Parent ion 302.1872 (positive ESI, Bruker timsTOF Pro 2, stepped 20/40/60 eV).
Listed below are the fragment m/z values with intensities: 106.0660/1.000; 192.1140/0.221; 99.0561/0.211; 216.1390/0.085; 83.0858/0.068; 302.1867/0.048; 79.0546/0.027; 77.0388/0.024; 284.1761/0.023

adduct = [M+H]+
neutral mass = 301.1790
formula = C17H23N3O2
fragments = 192.1140 C10H14N3O+, 106.0660 C7H8N+, 99.0561 C4H7N2O+
diagnostic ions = 77.0388 = phenyl
smiles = O=C(CC1CCCC1)Nc1ccccc1CN1CCNC1=O
name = 2-cyclopentyl-N-{2-[(2-oxoimidazolidin-1-yl)methyl]phenyl}acetamide
